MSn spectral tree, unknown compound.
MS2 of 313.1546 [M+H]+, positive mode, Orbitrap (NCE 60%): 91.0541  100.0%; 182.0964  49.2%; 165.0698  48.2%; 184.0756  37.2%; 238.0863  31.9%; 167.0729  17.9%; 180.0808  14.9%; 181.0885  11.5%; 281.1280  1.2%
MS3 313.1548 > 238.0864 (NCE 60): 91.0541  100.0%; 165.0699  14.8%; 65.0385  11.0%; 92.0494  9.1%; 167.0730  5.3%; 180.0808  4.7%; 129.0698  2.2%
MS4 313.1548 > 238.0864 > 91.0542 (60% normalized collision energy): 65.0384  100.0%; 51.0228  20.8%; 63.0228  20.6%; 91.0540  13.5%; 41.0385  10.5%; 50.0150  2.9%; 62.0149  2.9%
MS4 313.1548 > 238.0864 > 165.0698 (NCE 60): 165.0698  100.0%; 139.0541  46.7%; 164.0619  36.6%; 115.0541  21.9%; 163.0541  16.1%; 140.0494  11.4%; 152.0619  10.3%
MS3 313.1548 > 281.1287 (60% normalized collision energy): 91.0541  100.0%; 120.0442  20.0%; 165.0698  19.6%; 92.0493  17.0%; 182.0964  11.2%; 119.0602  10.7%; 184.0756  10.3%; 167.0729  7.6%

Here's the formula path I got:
C18H21N2O3+ -(C3H9NO)-> C15H12NO2+ -(C8H5NO2)-> C7H7+
C18H21N2O3+ -(CH4O)-> C17H17N2O2+
Elemental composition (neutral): C18H20N2O3. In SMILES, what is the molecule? c1(C(=O)NCCOC)cccc(NC(=O)Cc2ccccc2)c1.
